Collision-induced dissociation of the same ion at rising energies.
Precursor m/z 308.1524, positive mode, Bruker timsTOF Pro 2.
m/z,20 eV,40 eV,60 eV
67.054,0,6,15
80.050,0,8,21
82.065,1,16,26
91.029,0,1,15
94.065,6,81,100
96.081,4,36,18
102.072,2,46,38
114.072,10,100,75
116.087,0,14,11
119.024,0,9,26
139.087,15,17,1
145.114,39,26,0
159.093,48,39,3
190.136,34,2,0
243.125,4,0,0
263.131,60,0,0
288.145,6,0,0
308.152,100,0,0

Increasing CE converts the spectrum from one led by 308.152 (C14H19FN5O2+) to one led by 94.065 (C6H8N+).
Q: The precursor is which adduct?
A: [M+H]+
Q: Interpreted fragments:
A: 263.131 C13H16FN4O+; 190.136 C8H17FN3O+; 159.093 C7H12FN2O+; 145.114 C7H14FN2+; 139.087 C7H11N2O+; 119.024 C6H3N2O+; 116.087 C6H11FN+; 114.072 C6H9FN+
Q: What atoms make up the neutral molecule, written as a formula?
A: C14H18FN5O2
Q: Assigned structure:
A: CN(CC1CC(F)CN1CC(N)=O)C(=O)c1cc(C#N)c[nH]1
